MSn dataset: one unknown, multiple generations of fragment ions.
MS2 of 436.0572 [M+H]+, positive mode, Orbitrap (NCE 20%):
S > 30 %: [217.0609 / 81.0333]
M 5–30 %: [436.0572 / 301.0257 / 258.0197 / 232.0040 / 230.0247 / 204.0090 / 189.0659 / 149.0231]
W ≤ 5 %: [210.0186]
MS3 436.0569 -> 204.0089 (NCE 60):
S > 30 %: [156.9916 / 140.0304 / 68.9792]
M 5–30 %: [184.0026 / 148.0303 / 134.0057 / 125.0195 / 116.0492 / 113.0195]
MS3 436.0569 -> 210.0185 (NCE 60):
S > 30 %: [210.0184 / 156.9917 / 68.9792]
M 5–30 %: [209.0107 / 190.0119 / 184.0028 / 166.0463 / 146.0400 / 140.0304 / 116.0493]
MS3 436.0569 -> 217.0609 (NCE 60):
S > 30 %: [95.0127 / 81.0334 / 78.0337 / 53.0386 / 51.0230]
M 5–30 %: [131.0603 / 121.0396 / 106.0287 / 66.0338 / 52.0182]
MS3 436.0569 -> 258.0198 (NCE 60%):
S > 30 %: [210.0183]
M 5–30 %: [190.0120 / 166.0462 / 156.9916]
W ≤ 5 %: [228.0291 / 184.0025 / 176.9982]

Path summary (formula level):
C19H13F3N3O4S+ -(C11H8N2O4)-> C8H5F3NS+
C19H13F3N3O4S+ -(C8H4F3NOS)-> C11H9N2O3+
Formula: C19H12F3N3O4S
Smiles: O=C(c1cc(-c2ccco2)on1)N1CC(Oc2nc3c(C(F)(F)F)cccc3s2)C1
